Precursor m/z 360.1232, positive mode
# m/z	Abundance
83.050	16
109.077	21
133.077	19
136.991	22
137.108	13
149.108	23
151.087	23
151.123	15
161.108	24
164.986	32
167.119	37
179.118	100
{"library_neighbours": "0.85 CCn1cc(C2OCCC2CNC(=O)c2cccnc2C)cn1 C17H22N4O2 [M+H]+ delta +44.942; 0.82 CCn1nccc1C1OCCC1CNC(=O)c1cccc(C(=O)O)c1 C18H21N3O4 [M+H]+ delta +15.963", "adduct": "[M+H]+", "formula": "C17H18ClN5O2", "smiles": "CCn1cc(C2OCCC2CNC(=O)c2ncc(C#N)cc2Cl)cn1", "instrument": "Bruker timsTOF Pro 2", "collision_energy": "40 eV"}
